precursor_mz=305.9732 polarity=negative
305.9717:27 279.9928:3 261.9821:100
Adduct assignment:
[M-H]-
Candidate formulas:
C14H7Cl2NO3 (+0.6 ppm), C9H4ClF2N3O5 (-0.9 ppm), C8H4F3N5OS2 (-1.5 ppm); 30 CHNOPSFCl formulas within 5 ppm
Formula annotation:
C14H7Cl2NO3
So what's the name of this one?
Tafamidis
Molecular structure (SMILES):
O=C(O)c1ccc2nc(-c3cc(Cl)cc(Cl)c3)oc2c1
Which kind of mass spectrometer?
Orbitrap ID-X
Energy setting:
NCE 20%
